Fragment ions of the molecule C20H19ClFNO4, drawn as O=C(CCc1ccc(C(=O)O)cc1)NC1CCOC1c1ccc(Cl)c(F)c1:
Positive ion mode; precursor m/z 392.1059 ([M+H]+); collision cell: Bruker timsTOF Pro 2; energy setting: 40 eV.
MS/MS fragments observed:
strong (>30%): 143.0064 [C7H5ClF+] 149.0612 186.0485 [C9H10ClFN+] 198.0489 [C10H10ClFN+] 216.0589 [C10H12ClFNO+]
medium (5-30%): 103.0546 [C8H7+] 105.0707 131.0490 [C9H7O+] 135.0453 146.0538 [C10H7F+] 156.9846 [C7H3ClFO+] 163.0798 [C10H10FN+] 169.0227 [C9H7ClF+] 171.0378 [C9H9ClF+] 172.0331 [C8H8ClFN+] 181.0229 [C10H7ClF+] 199.0331 [C10H9ClFO+]
weak (<5%): 77.0401 134.0531 [C9H7F+] 148.0577 [C9H7FN+]
